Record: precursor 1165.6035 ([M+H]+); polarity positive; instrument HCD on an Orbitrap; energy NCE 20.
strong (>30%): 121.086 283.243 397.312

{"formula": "C56H92O25", "fragments": "397.312 C27H41O2+, 121.086 C5H13O3+", "rdbe": "11", "smiles": "C1(O)C(CO)OC(OC2C(CO)OC(OCC(CCOC3CCC4(C)C(=CCC5C4CCC4(C)C5CC5OC6(CCC(C)CO6)C(C)C54)C3)COC3OC(CO)C(OC4OC(CO)C(O)C(O)C4O)C(O)C3O)C(O)C2O)C(O)C1O", "name": "Glyco-diosgenin"}
